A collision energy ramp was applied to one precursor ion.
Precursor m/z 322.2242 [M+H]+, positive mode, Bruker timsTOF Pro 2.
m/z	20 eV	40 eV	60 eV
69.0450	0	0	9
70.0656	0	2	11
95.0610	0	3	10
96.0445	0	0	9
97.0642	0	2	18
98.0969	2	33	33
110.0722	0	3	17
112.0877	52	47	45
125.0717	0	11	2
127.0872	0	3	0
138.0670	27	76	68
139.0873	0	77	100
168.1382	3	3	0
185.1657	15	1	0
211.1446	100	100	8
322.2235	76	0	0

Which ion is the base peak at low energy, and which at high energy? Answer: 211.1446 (C11H19N2O2+) and 139.0873 (C7H11N2O+), respectively.
Q: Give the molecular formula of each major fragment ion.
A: 211.1446 C11H19N2O2+, 185.1657 C10H21N2O+, 139.0873 C7H11N2O+, 138.0670 C6H8N3O+, 125.0717 C6H9N2O+, 112.0877 C5H10N3+, 110.0722 C5H8N3+, 98.0969 C6H12N+
Q: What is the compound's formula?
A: C16H27N5O2
Q: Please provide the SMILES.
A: Cc1cc(NC(=O)NC2CCN(CC3CCOC3)CC2)n(C)n1
